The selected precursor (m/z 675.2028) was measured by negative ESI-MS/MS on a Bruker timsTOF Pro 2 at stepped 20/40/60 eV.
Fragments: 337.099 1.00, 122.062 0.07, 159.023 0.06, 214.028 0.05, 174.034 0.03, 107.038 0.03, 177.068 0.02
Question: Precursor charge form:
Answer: [2M-H]-
Question: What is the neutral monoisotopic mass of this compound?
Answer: 338.1049
Question: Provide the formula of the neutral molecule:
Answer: C14H18N4O4S
Question: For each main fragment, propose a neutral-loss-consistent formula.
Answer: 214.028 C7H8N3O3S-; 159.023 C5H7N2O2S-; 122.062 C7H8NO-
Question: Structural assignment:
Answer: n1(C)cc(S(=O)(=O)NCC(=O)Nc2cccc(OC)c2)nc1C
